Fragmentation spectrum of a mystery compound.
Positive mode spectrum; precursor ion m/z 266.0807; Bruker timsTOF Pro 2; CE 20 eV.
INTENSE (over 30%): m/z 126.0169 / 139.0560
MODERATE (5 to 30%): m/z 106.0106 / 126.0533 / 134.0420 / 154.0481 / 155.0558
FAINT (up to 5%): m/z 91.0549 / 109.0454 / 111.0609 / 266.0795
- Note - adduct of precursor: [M+H]+
- Molecular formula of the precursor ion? C11H12F4NO2+
- Top-ranked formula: C11H11F4NO2
- Number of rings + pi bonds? 5
- What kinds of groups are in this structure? amide; benzene ring; trifluoromethyl; aryl fluoride
- Predicted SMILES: CC(Oc1ccccc1F)C(=O)NCC(F)(F)F
